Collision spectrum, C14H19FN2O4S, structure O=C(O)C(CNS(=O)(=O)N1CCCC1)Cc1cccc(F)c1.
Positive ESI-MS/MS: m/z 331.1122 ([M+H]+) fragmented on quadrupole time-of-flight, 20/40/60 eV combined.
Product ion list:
mass: 70.066 72.081 93.997 109.046 115.055 133.046 134.028 135.061 151.055 163.055 313.102 331.112
intensity: 35 7 4 4 10 6 38 18 46 100 14 4
